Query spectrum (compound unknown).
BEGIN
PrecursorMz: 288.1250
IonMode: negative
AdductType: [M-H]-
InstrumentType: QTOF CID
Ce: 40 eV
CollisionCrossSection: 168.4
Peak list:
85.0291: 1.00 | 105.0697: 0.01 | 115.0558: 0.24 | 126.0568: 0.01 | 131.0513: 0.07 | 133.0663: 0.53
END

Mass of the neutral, [M-H]- basis: 288.1250 + 1.0073 = 289.1323 Da
10 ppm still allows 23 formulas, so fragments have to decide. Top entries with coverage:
C9H19N7O2S +0.6 ppm, 100%
C16H19NO4 +3.0 ppm, 100%
C14H16FN5O -5.6 ppm, 100%
C10H20N5O3P +6.6 ppm, 100%
C9H16FN7O3 +8.3 ppm, 100%
Candidate C16H19NO4 preferred (+3.0 ppm, RDBE 8); candidates such as C9H19N7O2S achieve the same coverage only with more heteroatom kinds.
Key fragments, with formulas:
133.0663 C9H9O-, loss of C7H9NO3
131.0513 C9H7O-, loss of C7H11NO3
115.0558 C9H7-, loss of C7H11NO4
85.0291 C4H5O2-, loss of C12H13NO2
Identified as Cc1ccccc1C1CN(C(=O)C2(C(=O)O)CC2)CCO1 (molecular formula C16H19NO4).
